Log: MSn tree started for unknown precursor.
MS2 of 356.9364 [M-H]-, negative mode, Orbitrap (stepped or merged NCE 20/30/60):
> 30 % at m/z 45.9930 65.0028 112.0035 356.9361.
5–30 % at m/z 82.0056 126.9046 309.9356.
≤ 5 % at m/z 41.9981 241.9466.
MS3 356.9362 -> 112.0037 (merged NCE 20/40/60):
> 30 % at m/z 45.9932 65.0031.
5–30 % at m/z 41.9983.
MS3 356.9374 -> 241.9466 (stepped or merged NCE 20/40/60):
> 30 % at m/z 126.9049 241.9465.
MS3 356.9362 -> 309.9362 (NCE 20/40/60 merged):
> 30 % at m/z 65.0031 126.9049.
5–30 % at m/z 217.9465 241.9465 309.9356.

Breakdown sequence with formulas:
C11H6IN2O4- -(C7H4INO)-> C4H2NO3-
C11H6IN2O4- -(HNO2)-> C11H5INO2-
Formula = C11H7IN2O4
Smiles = O=C(Nc1ccc(I)cc1)c1ccc([N+](=O)[O-])o1
